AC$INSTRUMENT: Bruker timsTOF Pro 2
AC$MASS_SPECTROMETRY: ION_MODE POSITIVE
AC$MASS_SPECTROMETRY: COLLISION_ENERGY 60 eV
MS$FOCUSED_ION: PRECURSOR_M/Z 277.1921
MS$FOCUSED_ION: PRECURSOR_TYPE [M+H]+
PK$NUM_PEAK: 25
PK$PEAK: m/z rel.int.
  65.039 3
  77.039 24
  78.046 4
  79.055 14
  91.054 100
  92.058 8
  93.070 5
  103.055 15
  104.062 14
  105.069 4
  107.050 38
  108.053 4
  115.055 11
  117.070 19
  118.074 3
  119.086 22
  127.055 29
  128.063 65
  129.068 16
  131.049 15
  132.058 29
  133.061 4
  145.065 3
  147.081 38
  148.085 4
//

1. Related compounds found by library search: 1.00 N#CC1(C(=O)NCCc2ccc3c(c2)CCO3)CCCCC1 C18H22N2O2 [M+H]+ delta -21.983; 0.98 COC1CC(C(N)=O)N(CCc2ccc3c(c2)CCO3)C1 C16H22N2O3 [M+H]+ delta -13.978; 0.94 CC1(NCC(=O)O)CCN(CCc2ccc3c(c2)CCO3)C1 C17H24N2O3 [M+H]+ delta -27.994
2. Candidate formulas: C13H25FN2O3 (-0.4 ppm), C15H29ClO2 (-2.8 ppm), C16H24N2O2 (+3.8 ppm), C11H25ClN6 (+6.9 ppm); 9 CHNOPSFCl formulas within 10 ppm
3. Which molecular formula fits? C16H24N2O2
4. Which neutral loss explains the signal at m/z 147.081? C6H14N2O
5. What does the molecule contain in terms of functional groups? alcohol, secondary amine, tertiary amine, benzene ring, piperazine
6. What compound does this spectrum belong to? 2-{4-[2-(2,3-dihydro-1-benzofuran-5-yl)ethyl]piperazin-2-yl}ethan-1-ol
7. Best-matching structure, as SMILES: OCCC1CN(CCc2ccc3c(c2)CCO3)CCN1
